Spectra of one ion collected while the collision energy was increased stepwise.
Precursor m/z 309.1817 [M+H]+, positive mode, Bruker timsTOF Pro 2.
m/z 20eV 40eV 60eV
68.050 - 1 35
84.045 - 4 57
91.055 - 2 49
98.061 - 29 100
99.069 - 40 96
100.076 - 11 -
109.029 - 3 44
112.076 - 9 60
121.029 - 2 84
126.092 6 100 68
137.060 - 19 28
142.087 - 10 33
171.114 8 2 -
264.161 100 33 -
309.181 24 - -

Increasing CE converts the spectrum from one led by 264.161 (C15H22NO3+) to one led by 98.061 (C5H8NO+).
FRAGMENTS: 264.161 C15H22NO3+; 142.087 C7H12NO2+; 137.060 C8H9O2+; 126.092 C7H12NO+; 121.029 C7H5O2+; 112.076 C6H10NO+; 109.029 C6H5O2+; 100.076 C5H10NO+
FORMULA: C16H24N2O4
SMILES: CCOc1ccccc1OCCN1CCOC(C)C1C(N)=O
NAME: (2R,3S)-4-[2-(2-ethoxyphenoxy)ethyl]-2-methylmorpholine-3-carboxamide
